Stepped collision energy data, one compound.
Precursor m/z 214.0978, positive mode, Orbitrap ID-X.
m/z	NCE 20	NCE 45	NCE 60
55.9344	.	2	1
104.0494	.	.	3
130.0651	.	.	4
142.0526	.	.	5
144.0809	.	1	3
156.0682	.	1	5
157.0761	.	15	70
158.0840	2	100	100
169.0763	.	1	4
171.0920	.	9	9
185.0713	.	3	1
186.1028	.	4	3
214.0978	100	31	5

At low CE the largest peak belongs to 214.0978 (C12H12N3O+); by high CE, 158.0840 (C10H10N2+) is largest.
Question: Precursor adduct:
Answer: [M+H]+
Question: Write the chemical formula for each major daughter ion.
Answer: 158.0840 C10H10N2+, 157.0761 C10H9N2+
Question: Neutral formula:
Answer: C12H11N3O
Question: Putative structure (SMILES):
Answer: O=C1NCCc2[nH]c(-c3ccncc3)cc21
